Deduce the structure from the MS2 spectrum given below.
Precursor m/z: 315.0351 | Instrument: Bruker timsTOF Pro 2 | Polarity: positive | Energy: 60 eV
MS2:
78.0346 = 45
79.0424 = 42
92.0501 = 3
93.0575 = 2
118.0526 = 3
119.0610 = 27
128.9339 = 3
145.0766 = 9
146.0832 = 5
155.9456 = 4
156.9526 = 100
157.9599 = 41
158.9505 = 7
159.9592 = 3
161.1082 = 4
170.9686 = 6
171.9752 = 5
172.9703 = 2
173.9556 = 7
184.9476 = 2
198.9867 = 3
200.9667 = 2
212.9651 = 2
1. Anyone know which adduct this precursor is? [M+H]+
2. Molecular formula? C12H15BrN2O3
3. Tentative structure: CC(C)CC(NC(=O)c1ccncc1Br)C(=O)O
